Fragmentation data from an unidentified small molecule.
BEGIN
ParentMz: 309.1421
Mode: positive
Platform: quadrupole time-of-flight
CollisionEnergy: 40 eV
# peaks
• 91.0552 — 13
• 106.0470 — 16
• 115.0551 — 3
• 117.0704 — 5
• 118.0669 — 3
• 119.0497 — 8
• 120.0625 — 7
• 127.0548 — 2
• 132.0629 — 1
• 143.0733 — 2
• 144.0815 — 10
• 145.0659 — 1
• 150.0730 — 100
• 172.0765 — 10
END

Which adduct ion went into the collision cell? [M+H]+
What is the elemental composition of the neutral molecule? C16H18F2N2O2
Annotated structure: c1(-c2ccc(C)cc2)cc(CN2CCOCC(F)(F)C2)on1
